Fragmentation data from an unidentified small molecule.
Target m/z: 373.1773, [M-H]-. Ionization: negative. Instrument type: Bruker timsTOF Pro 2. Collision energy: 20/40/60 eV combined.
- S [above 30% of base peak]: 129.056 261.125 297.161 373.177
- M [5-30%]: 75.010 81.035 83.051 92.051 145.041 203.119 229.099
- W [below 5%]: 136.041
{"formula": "C20H26N2O5", "groups": "ester; amide; alcohol; benzene ring", "name": "{[2-(cyclopentylcarbamoyl)phenyl]carbamoyl}methyl 1-hydroxycyclopentane-1-carboxylate", "smiles": "O=C(COC(=O)C1(O)CCCC1)Nc1ccccc1C(=O)NC1CCCC1"}
